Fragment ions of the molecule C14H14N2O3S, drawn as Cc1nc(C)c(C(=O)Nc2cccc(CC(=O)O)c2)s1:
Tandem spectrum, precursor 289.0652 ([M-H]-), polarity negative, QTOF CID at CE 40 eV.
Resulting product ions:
m/z;intensity [%]
70.9961;100
112.0222;46
132.0469;7
Collision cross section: 170.2
